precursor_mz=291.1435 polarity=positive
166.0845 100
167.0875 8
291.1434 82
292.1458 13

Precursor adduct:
[M+H]+
Suggest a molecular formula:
C12H17F3N4O
Annotate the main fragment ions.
166.0845 C7H11F3N+
Functional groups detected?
amide, tertiary amine, piperidine, pyrazole, trifluoromethyl
Structure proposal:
c1(C(=O)NC2CCC(C(F)(F)F)N(C)C2)cc(C)n[nH]1
Instrument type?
Bruker timsTOF Pro 2
Energy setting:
20 eV
Collision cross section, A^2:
159.8
